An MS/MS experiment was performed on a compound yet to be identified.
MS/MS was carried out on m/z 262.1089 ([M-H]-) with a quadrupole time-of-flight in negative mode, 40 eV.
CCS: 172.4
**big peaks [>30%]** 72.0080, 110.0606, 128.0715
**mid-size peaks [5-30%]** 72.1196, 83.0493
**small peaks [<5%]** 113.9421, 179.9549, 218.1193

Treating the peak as [M-H]- leaves a neutral of 262.1089 + 1.0073 = 263.1162 Da.
Considering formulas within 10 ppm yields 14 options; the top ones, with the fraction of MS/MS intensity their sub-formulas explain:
C7H17N7O2S -1.0 ppm, 96%
C14H17NO4 +1.6 ppm, 96%
C11H18FNO5 -2.8 ppm, 96%
C9H18ClN5O2 +4.8 ppm, 96%
C8H18N5O3P +5.5 ppm, 96%
Rather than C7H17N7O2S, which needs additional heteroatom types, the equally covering C14H17NO4 is selected (+1.6 ppm, RDBE 7).
Reading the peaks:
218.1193 C13H16NO2-, loss of carbon dioxide (CO2)
128.0715 C6H10NO2-, loss of C8H6O2
110.0606 C6H8NO-, loss of C8H8O3
83.0493 C5H7O-, loss of C9H9NO3
72.0080 C2H2NO2-, loss of C12H14O2
Q: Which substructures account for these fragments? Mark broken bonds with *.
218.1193 *c1ccc(CNC(=O)C2CCC(C)O2)cc1
128.0715 *NC(=O)C1CCC(C)O1
83.0493 *C1CCC(C)O1
Annotation: c1cc(CNC(=O)C2CCC(C)O2)ccc1C(=O)O, C14H17NO4
